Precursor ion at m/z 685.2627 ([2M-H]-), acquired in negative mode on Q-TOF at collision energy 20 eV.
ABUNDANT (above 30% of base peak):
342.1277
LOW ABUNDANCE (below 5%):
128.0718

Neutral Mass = 343.1344
Formula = C15H19F2N3O4
Fragments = 128.0718 C6H10NO2-
Smiles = O=C(O)C1CCCN(C(=O)NCc2cccnc2OCC(F)F)C1
